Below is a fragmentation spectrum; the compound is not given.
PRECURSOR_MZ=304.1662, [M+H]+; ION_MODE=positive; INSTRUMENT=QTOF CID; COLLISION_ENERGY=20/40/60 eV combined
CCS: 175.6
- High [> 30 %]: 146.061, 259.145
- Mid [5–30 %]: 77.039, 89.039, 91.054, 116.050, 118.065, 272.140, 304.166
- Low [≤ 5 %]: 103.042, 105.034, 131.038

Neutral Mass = 303.1583
Precursor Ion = C16H22N3O3+
Neutral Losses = CH4O (methanol) to 272.140; CH3NO (formamide (or NH3 + CO)) to 259.145
Diagnostic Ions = 91.054 = benzyl/tropylium, 77.039 = phenyl
Formula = C16H21N3O3
Groups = amide, methoxy, tertiary amine, nitrile, benzene ring, pyrrolidine
Smiles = COCC1(C(N)=O)CCCN1Cc1ccc(C#N)c(OC)c1
